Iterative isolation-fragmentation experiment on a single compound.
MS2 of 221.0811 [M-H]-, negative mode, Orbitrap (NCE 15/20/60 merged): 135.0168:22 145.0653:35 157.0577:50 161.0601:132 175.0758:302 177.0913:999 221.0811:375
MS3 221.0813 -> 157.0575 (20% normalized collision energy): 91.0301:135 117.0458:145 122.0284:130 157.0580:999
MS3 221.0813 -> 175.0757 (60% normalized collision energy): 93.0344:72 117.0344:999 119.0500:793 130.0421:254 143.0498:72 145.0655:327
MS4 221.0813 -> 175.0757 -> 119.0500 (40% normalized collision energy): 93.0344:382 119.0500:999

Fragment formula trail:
C12H13O4- -(CH2O2)-> C11H11O2- -(C3H4O)-> C8H7O-
{"formula": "C12H14O4", "smiles": "O=C(O)C1(c2ccc(O)cc2)CCOCC1"}
